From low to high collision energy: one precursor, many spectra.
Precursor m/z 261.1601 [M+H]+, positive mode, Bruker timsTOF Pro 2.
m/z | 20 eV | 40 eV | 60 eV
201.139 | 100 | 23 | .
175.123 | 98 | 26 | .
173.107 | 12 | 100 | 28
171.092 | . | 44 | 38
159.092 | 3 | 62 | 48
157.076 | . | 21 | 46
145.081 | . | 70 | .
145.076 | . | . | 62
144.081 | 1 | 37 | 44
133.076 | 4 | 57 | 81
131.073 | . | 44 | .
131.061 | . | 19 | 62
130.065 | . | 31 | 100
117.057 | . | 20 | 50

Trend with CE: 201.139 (C13H17N2+) dominant early, 130.065 (C9H8N+) dominant late.
Assign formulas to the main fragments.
201.139 C13H17N2+; 175.123 C11H15N2+; 173.107 C11H13N2+; 171.092 C11H11N2+; 159.092 C10H11N2+; 157.076 C10H9N2+; 145.076 C9H9N2+; 144.081 C10H10N+
Identify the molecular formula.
C15H20N2O2
Deduced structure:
C1CC1N1CCN(C(=O)C(C)OC)c2ccccc21
